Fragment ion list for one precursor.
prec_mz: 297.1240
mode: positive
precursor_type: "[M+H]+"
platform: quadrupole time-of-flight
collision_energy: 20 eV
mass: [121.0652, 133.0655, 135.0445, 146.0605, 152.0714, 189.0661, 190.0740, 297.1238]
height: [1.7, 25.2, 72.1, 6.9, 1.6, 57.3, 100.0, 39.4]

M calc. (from [M+H]+): 297.1240 - 1.0073 = 296.1167 Da
A 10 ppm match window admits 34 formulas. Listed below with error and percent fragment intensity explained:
C10H16N8OS -0.2 ppm, 100%
C14H17FN2O4 -1.7 ppm, 100%
C17H16N2O3 +2.1 ppm, 100%
C12H17ClN6O +5.0 ppm, 100%
Rather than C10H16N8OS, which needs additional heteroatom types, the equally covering C17H16N2O3 is selected (+2.1 ppm, RDBE 11).
Key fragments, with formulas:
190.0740 C10H10N2O2+, loss of C7H7O
189.0661 C10H9N2O2+, loss of C7H8O
What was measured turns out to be C(Oc1cccc(C)c1)c1nnc(-c2ccc(OC)cc2)o1, i.e. C17H16N2O3.
